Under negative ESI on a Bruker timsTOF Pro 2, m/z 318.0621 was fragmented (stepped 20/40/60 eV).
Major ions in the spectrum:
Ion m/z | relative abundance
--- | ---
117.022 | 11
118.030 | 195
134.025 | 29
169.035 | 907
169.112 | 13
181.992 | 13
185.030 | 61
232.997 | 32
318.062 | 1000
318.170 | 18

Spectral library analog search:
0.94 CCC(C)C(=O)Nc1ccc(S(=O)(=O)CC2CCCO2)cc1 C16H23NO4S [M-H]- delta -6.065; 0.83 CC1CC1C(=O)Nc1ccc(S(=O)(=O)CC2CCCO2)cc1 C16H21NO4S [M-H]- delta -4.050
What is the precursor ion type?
[M-H]-
Neutral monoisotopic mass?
319.0690
Which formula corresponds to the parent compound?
C13H15F2NO4S
Formula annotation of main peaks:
232.997 C8H5F2NO3S-, 118.030 C7H4NO-
Any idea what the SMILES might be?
O=C(Nc1ccc(S(=O)(=O)CC2CCCO2)cc1)C(F)F
